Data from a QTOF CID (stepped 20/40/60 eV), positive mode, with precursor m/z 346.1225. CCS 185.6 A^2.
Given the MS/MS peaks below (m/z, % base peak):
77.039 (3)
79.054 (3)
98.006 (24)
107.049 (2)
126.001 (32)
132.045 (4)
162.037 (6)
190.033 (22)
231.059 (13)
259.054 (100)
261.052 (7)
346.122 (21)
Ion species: [M+H]+. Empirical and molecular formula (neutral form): C17H19N3O3S. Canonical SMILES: Cc1ncc(C(=O)Nc2ccc(C)c(C(=O)N3CCOCC3)c2)s1.
